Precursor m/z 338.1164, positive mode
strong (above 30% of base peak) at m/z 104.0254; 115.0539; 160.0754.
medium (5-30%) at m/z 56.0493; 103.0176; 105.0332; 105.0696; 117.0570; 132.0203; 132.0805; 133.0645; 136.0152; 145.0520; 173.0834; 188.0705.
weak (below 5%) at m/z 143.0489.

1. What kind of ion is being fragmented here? [M+H]+
2. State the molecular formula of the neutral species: C15H19N3O4S
3. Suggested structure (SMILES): NS(=O)(=O)C1CCN(C(=O)c2ccc(C(=O)NC3CC3)cc2)C1
4. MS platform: Orbitrap ID-X
5. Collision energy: 60% (normalized)
